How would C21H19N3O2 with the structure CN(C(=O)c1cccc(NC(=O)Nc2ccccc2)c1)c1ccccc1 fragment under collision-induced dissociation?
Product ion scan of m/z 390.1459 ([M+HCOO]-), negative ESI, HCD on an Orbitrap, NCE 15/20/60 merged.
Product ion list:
225.1023 (100) C14H13N2O-;
344.1395 (64) C21H18N3O2-;
168.0809 (52) C12H10N-;
92.0499 (39) C6H6N-;
166.0654 (6) C12H8N-
